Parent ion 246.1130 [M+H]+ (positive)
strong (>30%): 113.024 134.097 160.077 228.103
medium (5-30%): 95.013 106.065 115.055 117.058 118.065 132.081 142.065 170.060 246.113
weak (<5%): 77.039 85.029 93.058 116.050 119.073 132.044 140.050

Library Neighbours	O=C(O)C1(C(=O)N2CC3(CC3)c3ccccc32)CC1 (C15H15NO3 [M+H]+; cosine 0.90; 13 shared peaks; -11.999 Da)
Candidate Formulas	C9H18F3NOS (-1.6 ppm), C14H15NO3 (+2.2 ppm), C11H16FNO4 (-2.5 ppm), C9H16ClN5O (+5.7 ppm), C8H17F2NO5 (-7.2 ppm); 12 CHNOPSFCl formulas within 10 ppm
Formula	C14H15NO3
Fragments	228.103 C14H14NO2+; 134.097 C9H12N+; 113.024 C5H5O3+
Smiles	CC1CN(C(=O)C2(C(=O)O)CC2)c2ccccc21
Name	1-(3-methyl-2,3-dihydro-1H-indole-1-carbonyl)cyclopropane-1-carboxylic acid
Instrument	Bruker timsTOF Pro 2
Collision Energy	20/40/60 eV combined
Ccs	152.4
